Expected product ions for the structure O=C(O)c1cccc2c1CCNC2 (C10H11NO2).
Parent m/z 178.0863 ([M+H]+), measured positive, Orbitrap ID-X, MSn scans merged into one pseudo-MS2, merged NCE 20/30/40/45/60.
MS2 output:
63.023, 17; 65.038, 19; 86.003, 12; 89.038, 28 = C7H5+; 91.054, 42 = C7H7+; 115.054, 88 = C9H7+; 117.070, 100 = C9H9+; 142.065, 21 = C10H8N+; 160.076, 43 = C10H10NO+; 178.086, 26 = C10H12NO2+
